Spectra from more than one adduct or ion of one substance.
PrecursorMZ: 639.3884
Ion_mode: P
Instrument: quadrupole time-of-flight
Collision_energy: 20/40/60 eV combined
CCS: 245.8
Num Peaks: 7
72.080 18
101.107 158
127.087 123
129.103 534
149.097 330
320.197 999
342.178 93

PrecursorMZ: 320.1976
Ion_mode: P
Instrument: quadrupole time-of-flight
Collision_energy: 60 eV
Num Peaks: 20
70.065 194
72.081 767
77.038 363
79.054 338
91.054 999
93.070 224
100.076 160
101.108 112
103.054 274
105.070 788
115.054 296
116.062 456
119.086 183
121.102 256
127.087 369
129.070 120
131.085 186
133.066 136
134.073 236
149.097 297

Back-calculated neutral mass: 319.1906 from 639.3884 as [2M+H]+, 319.1903 from 320.1976 as [M+H]+.
1. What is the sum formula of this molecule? C17H25N3O3
2. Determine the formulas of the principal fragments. from the [M+H]+ precursor, 127.087 C6H11N2O+; 116.062 C9H8+; 105.070 C8H9+; 91.054 C7H7+; 72.081 C4H10N+
3. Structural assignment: C(CNC(=O)N1CC(=O)N(C)C(C)C1)c1cc(C)c(O)c(C)c1
